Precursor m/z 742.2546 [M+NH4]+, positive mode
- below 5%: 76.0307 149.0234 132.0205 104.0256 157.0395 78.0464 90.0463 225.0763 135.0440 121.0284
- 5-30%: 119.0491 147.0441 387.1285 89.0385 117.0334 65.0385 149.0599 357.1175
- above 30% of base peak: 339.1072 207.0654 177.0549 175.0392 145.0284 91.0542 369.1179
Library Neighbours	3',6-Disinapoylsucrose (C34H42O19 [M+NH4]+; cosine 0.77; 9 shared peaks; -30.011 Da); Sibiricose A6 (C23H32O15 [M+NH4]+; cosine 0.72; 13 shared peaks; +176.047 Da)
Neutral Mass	724.2215
Formula	C33H40O18
Precursor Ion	C33H44NO18+
Class	Phenylpropanoids and polyketides > Cinnamic acids and derivatives > Hydroxycinnamic acids and derivatives
Np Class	Shikimates and Phenylpropanoids / Phenylpropanoids (C6-C3) / Cinnamic acids and derivatives
Smiles	COc1cc(C=CC(=O)OC2C(OC(=O)C=Cc3cc(OC)c(O)c(OC)c3)OC(COC3OC(CO)C(O)C(O)C3O)C(O)C2O)ccc1O
Name	1-Sinapoyl-2-feruloylgentiobiose
Main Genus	Brassica
Instrument	Orbitrap ID-X, MSn scans merged into one pseudo-MS2
Collision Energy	stepped or merged NCE 15/20/40/60
